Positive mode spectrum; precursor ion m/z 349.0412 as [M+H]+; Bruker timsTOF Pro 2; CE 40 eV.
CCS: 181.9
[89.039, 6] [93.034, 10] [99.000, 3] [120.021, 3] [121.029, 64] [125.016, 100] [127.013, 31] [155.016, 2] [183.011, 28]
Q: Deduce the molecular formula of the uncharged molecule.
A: C16H13ClN2O3S
Q: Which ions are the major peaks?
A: 125.016 C7H6Cl+; 89.039 C7H5+
Q: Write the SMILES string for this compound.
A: CS(=O)(=O)c1ccc(-c2nc(Cc3ccccc3Cl)no2)cc1
